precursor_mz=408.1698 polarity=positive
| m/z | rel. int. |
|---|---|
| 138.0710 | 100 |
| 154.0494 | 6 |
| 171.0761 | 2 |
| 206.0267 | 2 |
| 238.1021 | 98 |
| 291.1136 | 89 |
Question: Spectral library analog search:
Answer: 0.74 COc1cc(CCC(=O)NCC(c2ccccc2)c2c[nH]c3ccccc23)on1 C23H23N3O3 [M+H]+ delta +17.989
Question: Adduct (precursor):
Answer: [M+H]+
Question: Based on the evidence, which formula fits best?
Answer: C23H22FN3O3
Question: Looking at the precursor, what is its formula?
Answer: C23H23FN3O3+
Question: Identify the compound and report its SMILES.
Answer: COc1cc(CCC(=O)NCC(c2ccc(F)cc2)c2c[nH]c3ccccc23)on1
Question: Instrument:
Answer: Orbitrap ID-X
Question: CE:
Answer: NCE 20%
